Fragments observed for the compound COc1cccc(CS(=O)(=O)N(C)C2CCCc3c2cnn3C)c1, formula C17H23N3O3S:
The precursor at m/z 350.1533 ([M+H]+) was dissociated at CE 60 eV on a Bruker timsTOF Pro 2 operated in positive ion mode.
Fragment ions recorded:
Peak m/z,Height
82.065,0.17
95.063,0.15
107.061,0.41
108.069,0.34
109.077,0.37
121.069,0.37
122.072,0.54
133.077,0.28
135.092,0.47
136.088,1.00
137.100,0.24
150.103,0.57
CCS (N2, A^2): 173.8
